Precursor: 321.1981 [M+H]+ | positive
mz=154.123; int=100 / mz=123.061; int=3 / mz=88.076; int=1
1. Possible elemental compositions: C20H29ClO (+0.4 ppm), C19H29O2P (+1.0 ppm), C18H25FN2O2 (+2.6 ppm), C21H24N2O (+6.1 ppm), C13H23F3N6 (-8.8 ppm); 19 CHNOPSFCl formulas within 10 ppm
2. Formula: C18H25FN2O2
3. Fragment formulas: 154.123 C9H16NO+
4. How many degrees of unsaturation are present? 7
5. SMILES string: c1cc(CCNC(=O)C2(N3CCOCC3)CCCC2)ccc1F
6. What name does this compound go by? N-[2-(4-fluorophenyl)ethyl]-1-(morpholin-4-yl)cyclopentane-1-carboxamide
7. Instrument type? Bruker timsTOF Pro 2
8. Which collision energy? 40 eV
9. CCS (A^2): 172.5
